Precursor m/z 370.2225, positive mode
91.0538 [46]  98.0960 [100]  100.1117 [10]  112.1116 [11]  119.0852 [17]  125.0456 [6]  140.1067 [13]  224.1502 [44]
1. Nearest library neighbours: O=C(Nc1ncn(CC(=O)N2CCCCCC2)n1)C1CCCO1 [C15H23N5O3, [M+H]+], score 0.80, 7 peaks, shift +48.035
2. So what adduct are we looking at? [M+H]+
3. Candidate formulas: C17H31ClF3N3 (-1.7 ppm), C20H35NOS2 (-2.1 ppm), C13H32N5O5P (+3.0 ppm), C20H27N5O2 (-3.4 ppm); 17 CHNOPSFCl formulas within 5 ppm
4. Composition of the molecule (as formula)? C20H27N5O2
5. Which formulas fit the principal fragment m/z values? 224.1502 C10H18N5O+, 98.0960 C6H12N+, 91.0538 C7H7+
6. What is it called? N-{1-[2-(azepan-1-yl)-2-oxoethyl]-1H-1,2,4-triazol-3-yl}-2-phenylbutanamide
7. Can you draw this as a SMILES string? CCC(C(=O)Nc1ncn(CC(=O)N2CCCCCC2)n1)c1ccccc1
8. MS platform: Orbitrap ID-X
9. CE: NCE 45%
